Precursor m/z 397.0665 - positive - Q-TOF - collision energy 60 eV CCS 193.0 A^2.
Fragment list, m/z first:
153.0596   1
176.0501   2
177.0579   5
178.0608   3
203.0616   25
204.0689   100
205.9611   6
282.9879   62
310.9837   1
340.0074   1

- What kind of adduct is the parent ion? [M+H]+
- MONOISOTOPIC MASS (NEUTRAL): 396.0586
- Mass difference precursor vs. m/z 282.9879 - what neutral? C5H10N2O
- Predicted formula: C19H17BrN4O
- Deduced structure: NC1CCN(C(=O)c2cc(-c3cccnc3)nc3c(Br)cccc23)C1
